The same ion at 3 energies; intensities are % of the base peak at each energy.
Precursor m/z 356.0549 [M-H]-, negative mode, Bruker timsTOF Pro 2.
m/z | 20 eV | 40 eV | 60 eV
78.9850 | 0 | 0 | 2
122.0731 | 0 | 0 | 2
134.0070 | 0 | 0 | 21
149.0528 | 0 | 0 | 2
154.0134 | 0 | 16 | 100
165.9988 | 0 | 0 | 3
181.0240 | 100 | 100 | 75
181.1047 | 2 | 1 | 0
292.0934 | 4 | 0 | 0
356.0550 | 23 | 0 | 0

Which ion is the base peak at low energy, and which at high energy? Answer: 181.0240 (C8H6FN2S-) and 154.0134 (C7H5FNS-), respectively.
{"fragments": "181.0240 C8H6FN2S-, 154.0134 C7H5FNS-, 134.0070 C7H4NS-", "formula": "C14H16FN3O3S2", "smiles": "Cc1cc2sc(NC(=O)NC3(C)CCS(=O)(=O)C3)nc2cc1F", "name": "3-(5-fluoro-6-methyl-1,3-benzothiazol-2-yl)-1-(3-methyl-1,1-dioxo-1lambda6-thiolan-3-yl)urea"}
